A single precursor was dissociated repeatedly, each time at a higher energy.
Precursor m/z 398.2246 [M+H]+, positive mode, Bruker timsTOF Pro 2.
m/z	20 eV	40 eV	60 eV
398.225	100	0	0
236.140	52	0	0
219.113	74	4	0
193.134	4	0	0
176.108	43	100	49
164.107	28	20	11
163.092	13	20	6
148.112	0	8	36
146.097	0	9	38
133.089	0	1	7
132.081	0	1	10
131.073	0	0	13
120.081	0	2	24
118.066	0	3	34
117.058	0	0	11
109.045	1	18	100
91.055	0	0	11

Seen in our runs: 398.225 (C23H29FN3O2+) tops the low-energy scan, 109.045 (C7H6F+) tops the high-energy scan.
FORMULA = C23H28FN3O2
SMILES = c1ccc(N2CCOCC2)c(CNC(=O)NC2(c3ccc(F)cc3)CCCC2)c1
NAME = 3-[1-(4-fluorophenyl)cyclopentyl]-1-{[2-(morpholin-4-yl)phenyl]methyl}urea
